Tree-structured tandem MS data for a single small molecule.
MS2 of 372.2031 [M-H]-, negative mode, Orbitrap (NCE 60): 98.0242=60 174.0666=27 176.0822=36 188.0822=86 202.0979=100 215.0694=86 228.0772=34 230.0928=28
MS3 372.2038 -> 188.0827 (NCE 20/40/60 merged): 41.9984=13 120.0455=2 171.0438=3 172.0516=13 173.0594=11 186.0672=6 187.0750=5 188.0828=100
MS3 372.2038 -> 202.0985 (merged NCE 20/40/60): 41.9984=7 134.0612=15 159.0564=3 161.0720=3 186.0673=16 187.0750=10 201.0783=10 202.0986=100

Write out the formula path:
C19H26N5O3- -(C9H16N2O2)-> C10H10N3O-
C19H26N5O3- -(C8H14N2O2)-> C11H12N3O-
{"formula": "C19H27N5O3", "smiles": "Cc1nn(C)c2[nH]c(=O)c(CCC(=O)NCC(=O)N3CCCCC3)c(C)c12"}
